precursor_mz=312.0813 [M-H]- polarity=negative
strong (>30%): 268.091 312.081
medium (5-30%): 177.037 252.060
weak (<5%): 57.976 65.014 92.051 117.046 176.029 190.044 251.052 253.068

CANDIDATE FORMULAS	C16H15N3O2S (+0.3 ppm), C14H9F2N7 (-0.6 ppm), C13H19ClF3NS (+2.2 ppm); 25 CHNOPSFCl formulas within 5 ppm
FORMULA	C16H15N3O2S
PRECURSOR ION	C16H14N3O2S-
SMILES	c1(C)c(C)sc2nc(C)nc(Nc3ccc(C(=O)O)cc3)c12
INSTRUMENT	Orbitrap ID-X, MSn scans merged into one pseudo-MS2
COLLISION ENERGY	merged NCE 20/40/45/60
